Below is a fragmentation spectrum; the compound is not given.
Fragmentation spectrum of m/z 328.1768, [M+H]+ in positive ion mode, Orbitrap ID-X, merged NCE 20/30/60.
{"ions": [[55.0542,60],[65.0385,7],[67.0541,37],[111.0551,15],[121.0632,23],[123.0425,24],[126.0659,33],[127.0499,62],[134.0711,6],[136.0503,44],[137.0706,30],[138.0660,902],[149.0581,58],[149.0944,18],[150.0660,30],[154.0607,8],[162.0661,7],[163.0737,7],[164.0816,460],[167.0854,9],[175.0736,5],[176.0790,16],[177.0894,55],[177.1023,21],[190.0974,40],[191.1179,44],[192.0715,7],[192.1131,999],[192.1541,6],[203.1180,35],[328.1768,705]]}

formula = C17H21N5O2
groups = methoxy, aniline nitrogen, pyrrolidine, pyrimidine
smiles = COc1cnc(N2CCC(COc3ccc(C4CC4)nn3)C2)nc1
